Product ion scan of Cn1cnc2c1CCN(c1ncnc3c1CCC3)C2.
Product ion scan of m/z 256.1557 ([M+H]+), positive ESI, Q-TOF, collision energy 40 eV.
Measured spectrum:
x = [148.0873,121.0764,109.0764,94.0653,119.0610,80.0497,92.0496,107.0610]
i = [1.00,0.46,0.15,0.10,0.03,0.03,0.03,0.03]
label = ["C8H10N3+","C7H9N2+","C6H9N2+","C6H8N+","C7H7N2+","C5H6N+","C6H6N+","C6H7N2+"]
CCS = 160.9
